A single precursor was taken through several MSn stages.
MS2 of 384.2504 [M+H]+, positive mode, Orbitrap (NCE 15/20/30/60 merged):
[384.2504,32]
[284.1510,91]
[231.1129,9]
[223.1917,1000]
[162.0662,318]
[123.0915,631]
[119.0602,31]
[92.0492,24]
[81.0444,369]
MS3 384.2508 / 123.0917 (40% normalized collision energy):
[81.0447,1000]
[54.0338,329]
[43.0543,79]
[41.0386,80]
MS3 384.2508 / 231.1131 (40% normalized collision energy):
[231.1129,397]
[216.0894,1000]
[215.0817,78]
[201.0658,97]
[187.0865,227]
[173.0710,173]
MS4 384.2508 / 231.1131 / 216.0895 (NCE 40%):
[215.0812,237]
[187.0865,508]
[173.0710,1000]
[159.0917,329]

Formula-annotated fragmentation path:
C20H30N7O+, minus C13H19N5O gives C7H11N2+
C20H30N7O+, minus C9H17N2 gives C11H13N5O+, minus CH3 gives C10H10N5O+
Q: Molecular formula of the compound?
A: C20H29N7O
Q: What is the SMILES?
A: CCCn1cc(CN2CCCN(C(=O)Nc3ccc(C4CC4)nn3)CC2)cn1
